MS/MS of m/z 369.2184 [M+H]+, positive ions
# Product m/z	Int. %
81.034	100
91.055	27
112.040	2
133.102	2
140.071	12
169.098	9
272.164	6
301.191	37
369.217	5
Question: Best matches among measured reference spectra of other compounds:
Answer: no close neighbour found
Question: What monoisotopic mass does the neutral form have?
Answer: 368.2100
Question: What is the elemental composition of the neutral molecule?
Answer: C22H28N2O3
Question: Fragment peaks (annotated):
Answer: 301.191 C18H25N2O2+; 91.055 C7H7+; 81.034 C5H5O+
Question: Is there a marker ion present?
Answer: 91.055 = benzyl/tropylium
Question: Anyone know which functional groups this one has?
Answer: amide, lactam, benzene ring, furan
Question: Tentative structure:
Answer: C(C)C(Cc1ccccc1)N(CC)C(=O)C1CC(=O)N(Cc2ccco2)C1
Question: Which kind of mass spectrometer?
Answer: Bruker timsTOF Pro 2
Question: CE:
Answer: stepped 20/40/60 eV
Question: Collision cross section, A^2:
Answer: 185.2
